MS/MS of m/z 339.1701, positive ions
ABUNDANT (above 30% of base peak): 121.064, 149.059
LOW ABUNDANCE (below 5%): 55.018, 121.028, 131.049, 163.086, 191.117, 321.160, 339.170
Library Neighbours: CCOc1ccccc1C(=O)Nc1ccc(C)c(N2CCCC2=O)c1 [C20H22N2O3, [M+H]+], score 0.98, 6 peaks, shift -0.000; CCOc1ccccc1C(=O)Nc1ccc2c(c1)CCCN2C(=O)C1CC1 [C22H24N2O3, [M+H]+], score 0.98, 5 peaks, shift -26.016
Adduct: [M+H]+
Candidate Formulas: C20H22N2O3 (-0.6 ppm), C12H24ClFN6O2 (-1.5 ppm), C15H23ClN6O (+1.9 ppm), C13H28ClN4O2P (-3.0 ppm); 21 CHNOPSFCl formulas within 5 ppm
Formula: C20H22N2O3
Precursor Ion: C20H23N2O3+
Smiles: CCOc1ccccc1C(=O)Nc1cccc(NC(=O)C2CC2)c1C
Instrument: Orbitrap ID-X
Collision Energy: NCE 30
